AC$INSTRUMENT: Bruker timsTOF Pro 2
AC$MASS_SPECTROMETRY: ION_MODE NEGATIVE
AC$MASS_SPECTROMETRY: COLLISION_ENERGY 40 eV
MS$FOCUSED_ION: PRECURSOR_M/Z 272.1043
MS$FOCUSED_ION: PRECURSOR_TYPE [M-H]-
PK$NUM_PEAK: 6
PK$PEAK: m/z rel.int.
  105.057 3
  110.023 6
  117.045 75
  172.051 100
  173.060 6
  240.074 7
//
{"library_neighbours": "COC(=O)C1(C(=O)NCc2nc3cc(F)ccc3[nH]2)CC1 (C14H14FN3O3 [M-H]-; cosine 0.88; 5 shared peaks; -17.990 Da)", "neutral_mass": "273.1113", "formula": "C14H15N3O3", "smiles": "COC(=O)C1(C(=O)NCc2nc3ccccc3[nH]2)CC1", "name": "methyl 1-{[(1H-1,3-benzodiazol-2-yl)methyl]carbamoyl}cyclopropane-1-carboxylate"}
